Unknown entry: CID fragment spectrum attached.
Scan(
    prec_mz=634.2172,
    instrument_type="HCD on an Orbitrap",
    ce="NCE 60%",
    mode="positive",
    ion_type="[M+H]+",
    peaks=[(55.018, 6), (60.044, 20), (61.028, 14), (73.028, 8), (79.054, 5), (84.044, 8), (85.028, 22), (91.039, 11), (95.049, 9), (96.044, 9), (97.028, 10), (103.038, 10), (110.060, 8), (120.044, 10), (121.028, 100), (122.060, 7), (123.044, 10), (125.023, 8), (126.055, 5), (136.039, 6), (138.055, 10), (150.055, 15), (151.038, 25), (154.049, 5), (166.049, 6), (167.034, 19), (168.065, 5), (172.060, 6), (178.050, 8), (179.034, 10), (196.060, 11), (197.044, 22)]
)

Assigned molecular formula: C23H39NO19
Any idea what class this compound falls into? Lipids and lipid-like molecules / Fatty Acyls
Proposed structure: CC(=O)NC1C(O)CC(OC2C(O)C(CO)OC(OC(C(O)CO)C(O)C(O)C=O)C2O)(C(=O)O)OC1C(O)C(O)CO
What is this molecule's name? 3'-Sialyllactose
